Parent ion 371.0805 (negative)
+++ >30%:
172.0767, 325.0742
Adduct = [M+HCOO]-
Formula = C18H15ClN2O2
Fragments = 325.0742 C18H14ClN2O2-, 172.0767 C11H10NO-
Neutral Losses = CH2O2 (formic acid from the adduct) to 325.0742
Groups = amide, benzene ring, aryl chloride
Smiles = Cc1ccc(-c2cc(CC(=O)Nc3ccc(Cl)cc3)no2)cc1
Instrument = Orbitrap ID-X
Collision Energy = stepped or merged NCE 20/30/60
